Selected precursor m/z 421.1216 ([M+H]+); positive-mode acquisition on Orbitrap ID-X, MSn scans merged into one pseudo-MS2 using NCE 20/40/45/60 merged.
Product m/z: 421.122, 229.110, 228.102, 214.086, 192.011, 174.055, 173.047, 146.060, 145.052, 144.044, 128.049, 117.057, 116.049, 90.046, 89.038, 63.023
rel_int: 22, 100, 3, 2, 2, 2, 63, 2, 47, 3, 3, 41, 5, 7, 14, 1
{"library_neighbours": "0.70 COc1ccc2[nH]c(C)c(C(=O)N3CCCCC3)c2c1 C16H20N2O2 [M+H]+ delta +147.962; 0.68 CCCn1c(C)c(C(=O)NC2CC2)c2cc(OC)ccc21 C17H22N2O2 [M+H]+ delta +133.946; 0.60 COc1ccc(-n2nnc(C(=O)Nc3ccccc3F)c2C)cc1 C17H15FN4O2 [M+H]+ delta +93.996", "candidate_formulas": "C23H20N2O4S (-0.1 ppm), C18H18ClF5N4 (+0.7 ppm), C17H25ClF4O3S (-1.4 ppm), C12H22F2N4O8S (+4.0 ppm), C14H28O10S2 (+4.6 ppm); 118 CHNOPSFCl formulas within 5 ppm", "formula": "C23H20N2O4S", "smiles": "CC1(C)CC(=O)c2c(oc3ccc(NS(=O)(=O)c4cccc5cccnc45)cc23)C1"}
